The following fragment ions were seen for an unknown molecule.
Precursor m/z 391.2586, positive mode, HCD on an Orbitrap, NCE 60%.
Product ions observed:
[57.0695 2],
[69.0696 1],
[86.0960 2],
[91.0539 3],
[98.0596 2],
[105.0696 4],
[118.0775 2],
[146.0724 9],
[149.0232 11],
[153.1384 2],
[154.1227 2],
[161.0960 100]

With [M+H]+ as the ion type, we get M = 391.2586 - 1.0073 = 390.2513.
There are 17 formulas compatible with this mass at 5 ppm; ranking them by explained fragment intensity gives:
C22H34N2O4 -1.4 ppm, 100%
C20H36F2N2OS -0.8 ppm, 23%
C15H31FN8O3 +2.6 ppm, 21%
C17H35ClN6O2 +0.8 ppm, 16%
C16H35N6O3P +1.3 ppm, 15%
Fragment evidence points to C22H34N2O4; deviation -1.4 ppm, 7 rings plus double bonds.
With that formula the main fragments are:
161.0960 C11H13O+, loss of C11H22N2O3
146.0724 C10H10O+, loss of C12H25N2O3
Observed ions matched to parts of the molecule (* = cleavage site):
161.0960 *C(=O)c1ccc(C(C)(C)C)cc1
Taken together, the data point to COC(=O)C(CC(C)C)NC(=O)CCCNC(=O)c1ccc(C(C)(C)C)cc1 (C22H34N2O4).
